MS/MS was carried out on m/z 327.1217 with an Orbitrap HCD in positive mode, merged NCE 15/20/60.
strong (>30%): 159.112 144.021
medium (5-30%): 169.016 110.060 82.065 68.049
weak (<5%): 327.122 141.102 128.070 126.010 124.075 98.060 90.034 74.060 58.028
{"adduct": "[M+H]+", "formula": "C14H19ClN4O3", "smiles": "CNC(=O)CC1CN(C(=O)NCc2ncccc2Cl)CC1O"}
